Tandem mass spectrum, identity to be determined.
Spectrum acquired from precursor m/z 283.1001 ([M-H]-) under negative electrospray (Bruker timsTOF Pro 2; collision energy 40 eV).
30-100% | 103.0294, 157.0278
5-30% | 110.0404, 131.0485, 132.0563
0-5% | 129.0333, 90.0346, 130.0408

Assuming [M-H]-, subtracting the adduct gives 283.1001 + 1.0073 = 284.1074 Da for the neutral.
Formula: C15H13FN4O, +0.1 ppm, RDBE 11 (one of 31 candidates at 10 ppm).
Proposed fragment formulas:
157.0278 C8H3N3O-, loss of C7H9FN
132.0563 C7H6N3-, loss of C8H6FNO
110.0404 C6H5FN-, loss of C9H7N3O
103.0294 C6H3N2-, loss of C9H9FN2O
Fragment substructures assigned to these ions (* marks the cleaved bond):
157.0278 *C(=O)CN(*)c1ccc(C#N)nc1
132.0563 *N(C)c1ccc(C#N)nc1
110.0404 *Nc1cccc(F)c1
103.0294 *c1ccc(C#N)nc1
The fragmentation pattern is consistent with CN(CC(=O)Nc1cccc(F)c1)c1ccc(C#N)nc1, formula C15H13FN4O.
